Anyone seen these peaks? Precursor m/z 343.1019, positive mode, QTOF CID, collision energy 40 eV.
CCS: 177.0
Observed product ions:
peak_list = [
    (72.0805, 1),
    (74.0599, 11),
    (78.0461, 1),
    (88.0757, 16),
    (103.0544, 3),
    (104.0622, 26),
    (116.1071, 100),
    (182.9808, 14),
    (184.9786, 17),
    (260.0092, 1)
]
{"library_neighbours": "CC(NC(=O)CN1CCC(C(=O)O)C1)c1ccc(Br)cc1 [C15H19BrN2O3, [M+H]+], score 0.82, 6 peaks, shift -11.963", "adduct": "[M+H]+", "neutral_mass": "342.0943", "formula": "C15H23BrN2O2", "fragments": "116.1071 C6H14NO+; 104.0622 C8H8+; 88.0757 C4H10NO+", "smiles": "CCCN(CCO)CC(=O)NC(C)c1ccc(Br)cc1"}
